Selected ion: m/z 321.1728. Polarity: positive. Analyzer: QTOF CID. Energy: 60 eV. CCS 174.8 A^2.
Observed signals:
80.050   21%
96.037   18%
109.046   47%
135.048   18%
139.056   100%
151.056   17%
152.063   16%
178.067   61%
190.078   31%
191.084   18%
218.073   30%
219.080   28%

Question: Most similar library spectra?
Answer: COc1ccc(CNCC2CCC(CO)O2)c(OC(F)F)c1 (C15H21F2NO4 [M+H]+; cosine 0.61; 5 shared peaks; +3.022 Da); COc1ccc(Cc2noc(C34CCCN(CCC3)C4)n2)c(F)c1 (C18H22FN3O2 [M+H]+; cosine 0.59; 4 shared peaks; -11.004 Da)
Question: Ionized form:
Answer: [M+H]+
Question: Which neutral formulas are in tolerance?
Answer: C16H21FN4O2 (+2.1 ppm), C17H30Cl2O (-5.8 ppm), C15H25FO6 (+6.3 ppm), C9H18F2N10O (+6.9 ppm); 28 CHNOPSFCl formulas within 10 ppm
Question: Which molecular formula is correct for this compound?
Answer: C16H21FN4O2
Question: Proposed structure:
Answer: COCc1nc2n(n1)CC(NCc1cccc(OC)c1F)CC2
